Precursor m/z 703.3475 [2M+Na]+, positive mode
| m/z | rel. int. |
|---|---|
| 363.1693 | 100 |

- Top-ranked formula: C20H24N2O3
- Identify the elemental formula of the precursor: C40H48N4NaO6+
- MS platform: Bruker timsTOF Pro 2
- Collision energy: 40 eV
- Collision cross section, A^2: 252.4
